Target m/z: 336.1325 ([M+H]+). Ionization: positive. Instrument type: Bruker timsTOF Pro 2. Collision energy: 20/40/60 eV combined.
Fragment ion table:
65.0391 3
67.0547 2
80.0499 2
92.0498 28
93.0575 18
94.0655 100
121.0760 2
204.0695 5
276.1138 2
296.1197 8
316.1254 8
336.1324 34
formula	C17H16F3N3O
smiles	O=C1NCCN(Cc2cccnc2)C1c1ccccc1C(F)(F)F
name	4-[(pyridin-3-yl)methyl]-3-[2-(trifluoromethyl)phenyl]piperazin-2-one
